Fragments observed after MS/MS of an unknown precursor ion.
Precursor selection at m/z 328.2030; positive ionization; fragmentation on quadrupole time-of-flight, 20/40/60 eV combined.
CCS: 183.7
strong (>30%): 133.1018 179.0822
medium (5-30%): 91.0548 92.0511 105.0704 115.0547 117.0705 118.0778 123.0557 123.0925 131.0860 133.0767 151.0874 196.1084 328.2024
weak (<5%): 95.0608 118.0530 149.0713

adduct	[M+H]+
formula	C19H25N3O2
smiles	Cc1cc(C)cc(C(C)NC(=O)c2cn(C)nc2C2CCOC2)c1
